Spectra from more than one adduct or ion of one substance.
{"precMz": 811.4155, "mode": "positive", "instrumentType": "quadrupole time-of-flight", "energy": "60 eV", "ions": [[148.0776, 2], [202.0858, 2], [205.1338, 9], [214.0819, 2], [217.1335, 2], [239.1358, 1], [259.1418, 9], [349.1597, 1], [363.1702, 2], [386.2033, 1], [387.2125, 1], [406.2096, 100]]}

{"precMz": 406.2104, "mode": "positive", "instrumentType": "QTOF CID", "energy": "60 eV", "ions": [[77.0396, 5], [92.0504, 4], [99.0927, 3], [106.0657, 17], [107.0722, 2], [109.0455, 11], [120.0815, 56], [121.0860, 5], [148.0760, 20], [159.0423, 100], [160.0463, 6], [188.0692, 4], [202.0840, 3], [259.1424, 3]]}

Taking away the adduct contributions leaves 405.2041 from 811.4155 as [2M+H]+; 405.2031 from 406.2104 as [M+H]+.
{"formula": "C22H26F3N3O", "fragments": "from the [M+H]+ precursor, 188.0692 C9H9F3N+, 159.0423 C8H6F3+, 148.0760 C9H10NO+, 106.0657 C7H8N+, 99.0927 C5H11N2+", "smiles": "Cc1cncc(CCC(=O)N2CCCN(Cc3ccc(C(F)(F)F)cc3)CC2)c1", "name": "3-(5-methylpyridin-3-yl)-1-(4-{[4-(trifluoromethyl)phenyl]methyl}-1,4-diazepan-1-yl)propan-1-one"}
